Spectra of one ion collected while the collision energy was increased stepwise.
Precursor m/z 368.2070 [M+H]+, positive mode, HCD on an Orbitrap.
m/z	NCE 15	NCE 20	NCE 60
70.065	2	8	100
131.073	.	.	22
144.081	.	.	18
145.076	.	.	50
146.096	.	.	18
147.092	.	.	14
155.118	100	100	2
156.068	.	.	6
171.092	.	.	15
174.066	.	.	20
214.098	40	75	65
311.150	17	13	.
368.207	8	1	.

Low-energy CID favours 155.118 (C8H15N2O+), whereas high-energy CID favours 70.065 (C4H8N+).
So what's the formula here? C20H25N5O2
Give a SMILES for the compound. Cc1ccc(-n2nc(NC(=O)N3CCCC3C(=O)NC3CC3)cc2C)cc1
